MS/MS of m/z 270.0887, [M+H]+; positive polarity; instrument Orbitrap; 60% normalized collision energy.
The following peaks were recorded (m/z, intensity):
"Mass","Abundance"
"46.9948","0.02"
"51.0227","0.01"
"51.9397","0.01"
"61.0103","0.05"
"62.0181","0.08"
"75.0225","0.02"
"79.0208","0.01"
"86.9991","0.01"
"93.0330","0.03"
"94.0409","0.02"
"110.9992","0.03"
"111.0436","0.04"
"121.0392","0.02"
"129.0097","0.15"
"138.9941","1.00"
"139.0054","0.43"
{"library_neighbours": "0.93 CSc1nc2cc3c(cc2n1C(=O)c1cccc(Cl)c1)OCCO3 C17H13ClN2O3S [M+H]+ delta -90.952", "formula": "C13H16ClNO3", "fragments": "138.9941 C7H4ClO+; 111.0436 C6H7O2+; 110.9992 C6H4Cl+", "smiles": "CC(C)CC(NC(=O)c1ccccc1Cl)C(=O)O"}
